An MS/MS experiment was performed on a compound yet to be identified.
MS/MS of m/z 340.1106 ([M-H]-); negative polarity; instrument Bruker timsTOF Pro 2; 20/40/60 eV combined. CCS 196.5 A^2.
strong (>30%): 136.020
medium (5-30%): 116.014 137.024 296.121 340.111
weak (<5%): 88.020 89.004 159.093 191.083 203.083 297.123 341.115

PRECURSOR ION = C18H15FN3O3-
FORMULA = C18H16FN3O3
GROUPS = carboxylic acid; aniline nitrogen; nitrile; benzene ring; pyridine; piperidine; aryl fluoride
SMILES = N#Cc1ccc(OC2CCN(c3ccc(C(=O)O)cn3)CC2)c(F)c1
